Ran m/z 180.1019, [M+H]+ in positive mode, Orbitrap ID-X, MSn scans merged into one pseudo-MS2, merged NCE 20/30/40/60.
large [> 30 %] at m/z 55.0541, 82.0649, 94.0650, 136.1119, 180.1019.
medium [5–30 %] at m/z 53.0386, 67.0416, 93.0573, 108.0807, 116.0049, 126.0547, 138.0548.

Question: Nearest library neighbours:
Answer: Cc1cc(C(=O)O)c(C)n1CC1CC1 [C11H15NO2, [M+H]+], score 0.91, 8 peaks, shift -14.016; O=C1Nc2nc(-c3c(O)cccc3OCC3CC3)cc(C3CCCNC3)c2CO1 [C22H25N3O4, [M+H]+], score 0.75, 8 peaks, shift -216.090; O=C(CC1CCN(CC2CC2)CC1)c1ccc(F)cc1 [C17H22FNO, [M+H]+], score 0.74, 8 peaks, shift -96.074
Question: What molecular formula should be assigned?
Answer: C10H13NO2
Question: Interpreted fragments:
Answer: 136.1119 C9H14N+, 126.0547 C6H8NO2+, 94.0650 C6H8N+, 82.0649 C5H8N+, 55.0541 C4H7+
Question: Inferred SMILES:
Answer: OC(=O)c1ccn(CC2CC2)c1C
